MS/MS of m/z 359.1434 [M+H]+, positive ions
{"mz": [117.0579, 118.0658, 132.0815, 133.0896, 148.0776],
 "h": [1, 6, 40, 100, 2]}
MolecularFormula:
C19H22N2O3S
Note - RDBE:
10
Functional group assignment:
amide, aniline nitrogen, sulfonamide, benzene ring
2D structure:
CC(C)C(=O)Nc1ccc(S(=O)(=O)N2CCCc3ccccc32)cc1
Give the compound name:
2-methyl-N-[4-(1,2,3,4-tetrahydroquinoline-1-sulfonyl)phenyl]propanamide
Instrument:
Bruker timsTOF Pro 2
Energy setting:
20/40/60 eV combined
Collision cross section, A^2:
266.2
